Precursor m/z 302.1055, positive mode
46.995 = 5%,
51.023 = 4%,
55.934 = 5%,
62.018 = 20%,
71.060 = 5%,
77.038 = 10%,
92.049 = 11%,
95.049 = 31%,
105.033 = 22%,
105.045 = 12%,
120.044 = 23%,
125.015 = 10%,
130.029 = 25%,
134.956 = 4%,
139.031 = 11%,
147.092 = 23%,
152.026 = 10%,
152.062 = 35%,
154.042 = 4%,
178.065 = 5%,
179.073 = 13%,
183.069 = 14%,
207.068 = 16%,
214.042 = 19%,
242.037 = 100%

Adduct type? [M+H]+. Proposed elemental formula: C16H16ClN3O. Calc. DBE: 10. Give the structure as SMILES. CN1C(=O)c2ccccc2NC(c2ccccc2Cl)N1C. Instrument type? Orbitrap ID-X. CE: NCE 60%.
